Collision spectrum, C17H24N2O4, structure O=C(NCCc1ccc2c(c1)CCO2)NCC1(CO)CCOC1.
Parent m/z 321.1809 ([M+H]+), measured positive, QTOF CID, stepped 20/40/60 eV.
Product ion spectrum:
91.054	8	C7H7+
97.065	19	C6H9O+
114.092	12	C6H12NO+
132.102	100	C6H14NO2+
147.081	59	C10H11O+
164.108	10	C10H14NO+
190.087	6	C11H12NO2+
321.181	30	C17H25N2O4+
Collision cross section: 169.6
